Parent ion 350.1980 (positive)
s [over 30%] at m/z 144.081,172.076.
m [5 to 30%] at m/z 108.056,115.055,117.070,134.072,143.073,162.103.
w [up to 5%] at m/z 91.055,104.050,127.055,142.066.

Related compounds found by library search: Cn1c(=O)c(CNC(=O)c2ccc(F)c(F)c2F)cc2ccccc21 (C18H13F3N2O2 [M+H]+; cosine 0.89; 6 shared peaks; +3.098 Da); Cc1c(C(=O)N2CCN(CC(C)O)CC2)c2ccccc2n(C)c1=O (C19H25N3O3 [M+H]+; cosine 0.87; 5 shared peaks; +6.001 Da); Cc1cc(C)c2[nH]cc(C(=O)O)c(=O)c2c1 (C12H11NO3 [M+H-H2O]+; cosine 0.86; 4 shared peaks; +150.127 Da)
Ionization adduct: [M+H]+
Top-ranked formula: C20H23N5O
In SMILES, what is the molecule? O=C(NC1CCN(c2ncccn2)CC1)c1cccc(N2CC=CC2)c1
Name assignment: 3-(2,5-dihydro-1H-pyrrol-1-yl)-N-[1-(pyrimidin-2-yl)piperidin-4-yl]benzamide
Instrument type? Bruker timsTOF Pro 2
Which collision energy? 40 eV
CCS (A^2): 188.7
